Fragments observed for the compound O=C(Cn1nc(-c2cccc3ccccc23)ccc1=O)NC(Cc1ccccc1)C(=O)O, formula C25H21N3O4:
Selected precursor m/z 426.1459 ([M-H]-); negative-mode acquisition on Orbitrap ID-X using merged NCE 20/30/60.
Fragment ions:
intense, over 30%: 118.0653, 147.0439, 164.0704, 173.0707, 175.0863, 190.0495, 207.0673, 208.0752, 221.0705, 282.1270, 426.1436 | moderate, 5 to 30%: 41.9979, 72.0083, 82.0164, 91.0545, 192.0803, 235.0859, 263.0809, 382.1540 | faint, up to 5%: 229.0965
